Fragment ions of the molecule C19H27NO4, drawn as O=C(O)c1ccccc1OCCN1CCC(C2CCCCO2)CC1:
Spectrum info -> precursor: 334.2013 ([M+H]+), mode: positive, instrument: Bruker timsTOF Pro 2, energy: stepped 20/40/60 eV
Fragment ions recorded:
strong (>30%): 196.1706 [C12H22NO+] 334.2023 [C19H28NO4+]
medium (5-30%): 108.0816 [C7H10N+] 110.0974 [C7H12N+] 168.1395 [C10H18NO+]
weak (<5%): 84.0812 [C5H10N+] 121.0291 [C7H5O2+] 316.1904 [C19H26NO3+]
CCS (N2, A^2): 180.2
